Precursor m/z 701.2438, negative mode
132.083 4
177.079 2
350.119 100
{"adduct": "[2M-H]-", "formula": "C16H21N3O4S", "fragments": "132.083 C9H10N-", "groups": "carboxylic acid; aniline nitrogen; sulfonamide; benzene ring; imidazole", "smiles": "CCn1cc(S(=O)(=O)Nc2ccc(CC(C)C(=O)O)cc2)nc1C", "instrument": "Bruker timsTOF Pro 2", "collision_energy": "stepped 20/40/60 eV", "ccs": "247.5"}
